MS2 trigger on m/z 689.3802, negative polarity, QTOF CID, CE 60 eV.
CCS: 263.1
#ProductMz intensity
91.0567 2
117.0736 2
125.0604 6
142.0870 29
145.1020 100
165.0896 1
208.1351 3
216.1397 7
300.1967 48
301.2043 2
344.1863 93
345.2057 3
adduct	[2M-H]-
formula	C20H27NO4
smiles	O=C(O)c1ccccc1CC1CCN(C(=O)CCC2CCOC2)CC1
